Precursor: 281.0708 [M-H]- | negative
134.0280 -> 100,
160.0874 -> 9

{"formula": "C11H14N4O3S", "name": "N-{2-[3-(pyridin-4-yl)-1,2,4-oxadiazol-5-yl]propan-2-yl}methanesulfonamide", "smiles": "CC(C)(NS(C)(=O)=O)c1nc(-c2ccncc2)no1", "instrument": "Bruker timsTOF Pro 2", "collision_energy": "20 eV", "ccs": "175.3"}
